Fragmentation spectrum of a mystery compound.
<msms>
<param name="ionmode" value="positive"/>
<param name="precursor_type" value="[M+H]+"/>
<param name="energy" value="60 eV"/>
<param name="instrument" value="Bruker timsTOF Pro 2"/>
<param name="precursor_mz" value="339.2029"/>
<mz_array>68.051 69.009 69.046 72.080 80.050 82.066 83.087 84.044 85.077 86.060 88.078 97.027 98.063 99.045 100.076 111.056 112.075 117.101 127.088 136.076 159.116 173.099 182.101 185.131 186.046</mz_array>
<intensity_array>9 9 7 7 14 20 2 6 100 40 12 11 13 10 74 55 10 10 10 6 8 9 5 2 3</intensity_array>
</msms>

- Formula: C16H26N4O4
- Connectivity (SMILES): CCCc1noc(CCCC(=O)N2CCOC(CNC(C)=O)C2)n1
